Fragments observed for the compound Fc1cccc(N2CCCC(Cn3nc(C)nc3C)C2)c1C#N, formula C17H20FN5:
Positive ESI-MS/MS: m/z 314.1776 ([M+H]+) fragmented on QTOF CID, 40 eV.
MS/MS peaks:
strong (>30%): 163.067 [C9H8FN2+]
medium (5-30%): 98.072 [C4H8N3+] 149.052 [C8H6FN2+] 185.064 [C12H8FN+] 189.084 [C11H10FN2+] 190.104 [C12H13FN+] 200.088 [C13H11FN+] 217.114 [C13H14FN2+]
